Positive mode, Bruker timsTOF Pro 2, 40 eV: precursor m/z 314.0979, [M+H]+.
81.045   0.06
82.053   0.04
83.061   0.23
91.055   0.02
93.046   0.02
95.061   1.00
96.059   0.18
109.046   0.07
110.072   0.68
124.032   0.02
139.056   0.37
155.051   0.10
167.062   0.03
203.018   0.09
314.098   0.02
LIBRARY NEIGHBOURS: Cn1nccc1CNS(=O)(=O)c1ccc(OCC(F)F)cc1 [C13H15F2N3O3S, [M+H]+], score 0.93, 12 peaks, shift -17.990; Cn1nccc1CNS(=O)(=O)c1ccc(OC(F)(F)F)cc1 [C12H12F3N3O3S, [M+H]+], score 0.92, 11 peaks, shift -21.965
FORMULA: C13H16FN3O3S
FRAGMENTS: 203.018 C8H8FO3S+; 139.056 C8H8FO+; 109.046 C7H6F+; 83.061 C4H7N2+; 82.053 C4H6N2+
DIAGNOSTIC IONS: 109.046 = fluorobenzyl
SMILES: COc1ccc(S(=O)(=O)NCc2ccnn2C)c(C)c1F
NAME: 3-fluoro-4-methoxy-2-methyl-N-[(1-methyl-1H-pyrazol-5-yl)methyl]benzene-1-sulfonamide
